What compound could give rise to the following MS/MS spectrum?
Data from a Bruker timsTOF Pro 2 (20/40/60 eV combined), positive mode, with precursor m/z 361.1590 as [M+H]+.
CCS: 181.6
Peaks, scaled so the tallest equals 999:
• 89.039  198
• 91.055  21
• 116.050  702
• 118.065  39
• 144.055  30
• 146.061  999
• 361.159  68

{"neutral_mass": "360.1508", "precursor_ion": "C19H25N2O3S+", "fragments": "146.061 C9H8NO+, 118.065 C8H8N+, 116.050 C8H6N+, 89.039 C7H5+", "diagnostic_ions": "91.055 = benzyl/tropylium", "formula": "C19H24N2O3S", "rdbe": "9", "groups": "methoxy, nitrile, sulfonamide, benzene ring", "smiles": "COc1cc(C#N)ccc1CN1C2CC3CCC2(CS1(=O)=O)C3(C)C"}
